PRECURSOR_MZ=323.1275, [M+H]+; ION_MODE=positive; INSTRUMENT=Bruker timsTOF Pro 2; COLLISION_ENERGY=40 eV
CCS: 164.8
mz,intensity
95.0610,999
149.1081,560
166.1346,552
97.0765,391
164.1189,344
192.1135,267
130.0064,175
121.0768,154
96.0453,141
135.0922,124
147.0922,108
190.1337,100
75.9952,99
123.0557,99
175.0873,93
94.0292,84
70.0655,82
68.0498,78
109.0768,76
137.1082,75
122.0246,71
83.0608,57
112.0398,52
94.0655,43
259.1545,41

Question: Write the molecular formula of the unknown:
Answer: C15H19ClN4O2
Question: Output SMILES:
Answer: C1CCN(C(=O)Cc2c(C)noc2Cl)CC1c1ccn(C)n1
Question: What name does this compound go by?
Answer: 2-(5-chloro-3-methyl-1,2-oxazol-4-yl)-1-[3-(1-methyl-1H-pyrazol-3-yl)piperidin-1-yl]ethan-1-one
